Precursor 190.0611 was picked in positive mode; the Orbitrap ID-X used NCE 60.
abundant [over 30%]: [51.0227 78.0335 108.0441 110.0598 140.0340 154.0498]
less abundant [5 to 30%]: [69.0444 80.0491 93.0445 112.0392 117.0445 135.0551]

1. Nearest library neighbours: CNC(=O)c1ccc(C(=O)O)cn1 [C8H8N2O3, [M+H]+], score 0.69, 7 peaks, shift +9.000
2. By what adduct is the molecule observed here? [M+H]+
3. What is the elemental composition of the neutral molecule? C9H7N3O2
4. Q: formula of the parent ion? C9H8N3O2+
5. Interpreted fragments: 108.0441 C6H6NO+, 80.0491 C5H6N+, 78.0335 C5H4N+, 69.0444 C3H5N2+
